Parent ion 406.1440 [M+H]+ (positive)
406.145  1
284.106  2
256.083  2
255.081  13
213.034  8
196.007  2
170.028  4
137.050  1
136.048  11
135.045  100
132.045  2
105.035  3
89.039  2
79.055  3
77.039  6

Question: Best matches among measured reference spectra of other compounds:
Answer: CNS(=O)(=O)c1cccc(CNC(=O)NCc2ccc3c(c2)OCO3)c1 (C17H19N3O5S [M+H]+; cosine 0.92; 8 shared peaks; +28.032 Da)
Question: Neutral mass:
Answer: 405.1358
Question: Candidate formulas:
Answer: C19H23N3O5S (+2.2 ppm), C24H23NO3S (-7.8 ppm), C23H23N3S2 (+8.4 ppm); 142 CHNOPSFCl formulas within 10 ppm
Question: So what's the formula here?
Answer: C19H23N3O5S
Question: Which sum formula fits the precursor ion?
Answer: C19H24N3O5S+
Question: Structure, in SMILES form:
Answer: CC(C)NS(=O)(=O)c1cccc(CNC(=O)NCc2ccc3c(c2)OCO3)c1
Question: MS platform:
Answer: Bruker timsTOF Pro 2
Question: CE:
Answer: 20/40/60 eV combined
Question: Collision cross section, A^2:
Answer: 194.6
